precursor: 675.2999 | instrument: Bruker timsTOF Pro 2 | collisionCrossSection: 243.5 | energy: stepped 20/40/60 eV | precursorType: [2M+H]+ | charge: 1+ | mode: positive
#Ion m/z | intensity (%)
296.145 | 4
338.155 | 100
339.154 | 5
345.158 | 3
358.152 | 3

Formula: C16H23N3O3S
